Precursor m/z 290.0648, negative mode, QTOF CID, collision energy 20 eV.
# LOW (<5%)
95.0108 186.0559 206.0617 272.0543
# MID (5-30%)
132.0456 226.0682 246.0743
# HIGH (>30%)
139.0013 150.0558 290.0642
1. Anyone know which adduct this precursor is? [M-H]-
2. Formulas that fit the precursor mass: C12H12F3NO4 (+0.8 ppm), C18H13NOS (+1.0 ppm), C6H16F2N5O2PS (-3.3 ppm), C6H13F3N5O3P (+4.3 ppm), C10H17F4NS2 (-6.1 ppm); 42 CHNOPSFCl formulas within 10 ppm
3. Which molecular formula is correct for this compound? C12H12F3NO4
4. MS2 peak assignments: 246.0743 C11H11F3NO2-, 226.0682 C11H10F2NO2-, 206.0617 C11H9FNO2-, 150.0558 C8H8NO2-, 139.0013 C4H2F3O2-, 132.0456 C8H6NO-, 95.0108 C3H2F3-
5. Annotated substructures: carboxylic acid; amide; phenol; benzene ring; trifluoromethyl
6. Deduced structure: Cc1ccc(C(=O)NC(CC(=O)O)C(F)(F)F)c(O)c1
